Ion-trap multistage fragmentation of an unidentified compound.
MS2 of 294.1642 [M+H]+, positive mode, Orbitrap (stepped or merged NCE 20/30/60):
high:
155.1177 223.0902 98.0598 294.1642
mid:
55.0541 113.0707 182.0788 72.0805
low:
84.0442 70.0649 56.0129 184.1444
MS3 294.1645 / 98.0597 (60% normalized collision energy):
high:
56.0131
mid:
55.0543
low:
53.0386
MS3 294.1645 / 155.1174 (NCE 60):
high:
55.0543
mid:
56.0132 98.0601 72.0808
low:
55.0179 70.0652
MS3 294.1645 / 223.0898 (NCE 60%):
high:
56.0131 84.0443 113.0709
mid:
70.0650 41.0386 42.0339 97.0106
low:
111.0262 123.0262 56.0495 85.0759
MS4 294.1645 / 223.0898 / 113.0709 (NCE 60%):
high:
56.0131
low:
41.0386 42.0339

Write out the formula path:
C15H24N3OS+, minus C10H16N2S gives C5H8NO+
C15H24N3OS+, minus C7H9NS gives C8H15N2O+
C15H24N3OS+, minus C4H9N gives C11H15N2OS+, minus C6H6S gives C5H9N2O+
1. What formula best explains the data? C15H23N3OS
2. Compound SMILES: CC(CNC(=O)N1CCCC1)N1CCc2sccc2C1
